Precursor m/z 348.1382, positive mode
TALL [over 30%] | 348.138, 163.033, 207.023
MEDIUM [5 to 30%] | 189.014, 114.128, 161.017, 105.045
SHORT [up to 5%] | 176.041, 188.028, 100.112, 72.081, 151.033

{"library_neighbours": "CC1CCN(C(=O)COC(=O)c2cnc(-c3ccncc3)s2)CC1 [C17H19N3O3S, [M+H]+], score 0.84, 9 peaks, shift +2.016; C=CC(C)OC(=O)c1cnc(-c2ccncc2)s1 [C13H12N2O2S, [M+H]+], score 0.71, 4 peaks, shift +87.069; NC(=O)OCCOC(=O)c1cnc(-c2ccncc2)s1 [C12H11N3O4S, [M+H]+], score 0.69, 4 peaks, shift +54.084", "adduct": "[M+H]+", "neutral_mass": "347.1304", "candidate_formulas": "C13H24ClF2NO5 (-0.5 ppm), C17H21N3O3S (+1.6 ppm), C12H16F3N7O2 (-2.4 ppm), C12H22ClN7OS (+4.1 ppm); 72 CHNOPSFCl formulas within 10 ppm", "formula": "C17H21N3O3S", "smiles": "n1cc(C(=O)OCC(=O)N(C(C)C)C(C)C)sc1-c1ccncc1", "instrument": "Bruker timsTOF Pro 2", "collision_energy": "stepped 20/40/60 eV", "ccs": "196.3"}
